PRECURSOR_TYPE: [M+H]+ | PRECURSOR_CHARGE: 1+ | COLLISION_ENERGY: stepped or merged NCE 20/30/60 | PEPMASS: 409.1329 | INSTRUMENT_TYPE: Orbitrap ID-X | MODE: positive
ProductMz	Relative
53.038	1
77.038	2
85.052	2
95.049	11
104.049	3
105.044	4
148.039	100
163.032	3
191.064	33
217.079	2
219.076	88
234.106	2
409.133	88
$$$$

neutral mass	408.1256
precursor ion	C21H21N4O3S+
formula	C21H20N4O3S
smiles	O=C(Cn1c(=O)oc2ccccc21)NCCn1nc(-c2cccs2)cc1C1CC1
